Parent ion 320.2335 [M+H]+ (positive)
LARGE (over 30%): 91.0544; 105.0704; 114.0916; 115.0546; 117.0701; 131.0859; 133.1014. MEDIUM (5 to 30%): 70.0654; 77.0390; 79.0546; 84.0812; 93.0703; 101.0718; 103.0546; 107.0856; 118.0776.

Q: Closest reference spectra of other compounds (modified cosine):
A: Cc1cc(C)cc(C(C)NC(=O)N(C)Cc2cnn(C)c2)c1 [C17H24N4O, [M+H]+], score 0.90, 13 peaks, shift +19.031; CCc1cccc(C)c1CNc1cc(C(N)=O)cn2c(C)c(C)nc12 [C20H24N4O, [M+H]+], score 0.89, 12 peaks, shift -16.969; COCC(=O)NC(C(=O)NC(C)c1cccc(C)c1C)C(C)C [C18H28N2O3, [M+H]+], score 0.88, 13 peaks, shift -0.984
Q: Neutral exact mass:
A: 319.2260
Q: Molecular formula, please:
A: C18H29N3O2
Q: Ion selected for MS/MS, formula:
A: C18H30N3O2+
Q: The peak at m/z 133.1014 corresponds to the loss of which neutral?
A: C8H17N3O2
Q: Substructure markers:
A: 91.0544 = benzyl/tropylium, 77.0390 = phenyl
Q: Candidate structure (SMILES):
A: Cc1cc(C)cc(CCNC(=O)N(C)CCN2CCOCC2)c1
Q: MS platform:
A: Bruker timsTOF Pro 2
Q: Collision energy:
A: 60 eV
Q: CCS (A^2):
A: 177.3
